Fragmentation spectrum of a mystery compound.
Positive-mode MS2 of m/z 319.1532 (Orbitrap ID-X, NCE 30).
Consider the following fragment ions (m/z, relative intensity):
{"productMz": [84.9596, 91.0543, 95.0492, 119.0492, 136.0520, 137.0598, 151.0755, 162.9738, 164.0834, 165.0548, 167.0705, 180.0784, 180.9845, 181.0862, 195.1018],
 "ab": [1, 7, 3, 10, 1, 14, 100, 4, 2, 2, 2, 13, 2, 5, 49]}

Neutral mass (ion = [M+H]+): 319.1532 - 1.0073 = 318.1459 Da.
Got 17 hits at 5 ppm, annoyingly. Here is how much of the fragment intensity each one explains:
C12H23N4O4P +0.7 ppm, 97%
C16H24F2O2S -1.8 ppm, 97%
C11H19FN6O4 +2.3 ppm, 97%
C18H22O5 -2.5 ppm, 97%
C11H22N6O3S -4.7 ppm, 97%
Candidate C18H22O5 preferred (-2.5 ppm, RDBE 8); candidates such as C12H23N4O4P achieve the same coverage only with more heteroatom kinds.
Fragments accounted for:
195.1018 C11H15O3+, loss of C7H8O2
181.0862 C10H13O3+, loss of C8H10O2
180.0784 C10H12O3+, loss of C8H11O2
151.0755 C9H11O2+, loss of C9H12O3
137.0598 C8H9O2+, loss of C10H14O3
119.0492 C8H7O+, loss of C10H16O4
91.0543 C7H7+, loss of C11H16O5; benzyl/tropylium
Result: Erianin | C18H22O5 | COc1ccc(CCc2cc(OC)c(OC)c(OC)c2)cc1O
Biosynthetic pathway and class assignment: Shikimates and Phenylpropanoids / Stilbenoids / Monomeric stilbenes
